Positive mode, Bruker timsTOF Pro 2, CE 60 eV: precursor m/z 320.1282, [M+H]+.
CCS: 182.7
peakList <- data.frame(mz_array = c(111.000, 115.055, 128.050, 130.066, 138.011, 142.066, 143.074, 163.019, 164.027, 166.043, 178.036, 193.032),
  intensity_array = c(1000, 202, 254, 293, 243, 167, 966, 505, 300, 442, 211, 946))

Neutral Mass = 319.1200
Fragments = 111.000 C6H4Cl+
Formula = C15H18ClN5O
Rdbe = 9
Smiles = CCc1c(C(=O)N2CCNCC2)nnn1-c1cccc(Cl)c1
